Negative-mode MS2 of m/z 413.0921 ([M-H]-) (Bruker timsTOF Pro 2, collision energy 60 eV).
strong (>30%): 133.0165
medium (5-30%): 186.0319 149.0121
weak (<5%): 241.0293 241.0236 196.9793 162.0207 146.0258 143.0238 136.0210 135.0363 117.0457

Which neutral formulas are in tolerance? C19H18N4O5S (-1.0 ppm), C13H21Cl2F5N4O (-4.5 ppm), C14H26Cl2F2O7 (-7.2 ppm); 245 CHNOPSFCl formulas within 10 ppm
Proposed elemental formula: C19H18N4O5S
Can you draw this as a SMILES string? CN(C)S(=O)(=O)c1ccc2c(c1)oc(=O)n2Cc1nc(Cc2ccccc2)no1
